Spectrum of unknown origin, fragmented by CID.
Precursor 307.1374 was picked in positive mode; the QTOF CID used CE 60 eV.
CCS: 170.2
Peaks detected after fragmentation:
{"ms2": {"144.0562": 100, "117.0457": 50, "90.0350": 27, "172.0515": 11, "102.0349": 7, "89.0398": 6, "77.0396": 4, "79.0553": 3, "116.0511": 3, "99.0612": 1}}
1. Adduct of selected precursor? [M+H]+
2. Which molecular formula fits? C15H16F2N4O
3. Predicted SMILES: CC1CN(C(=O)c2cccc(-c3ncn[nH]3)c2)CCC1(F)F
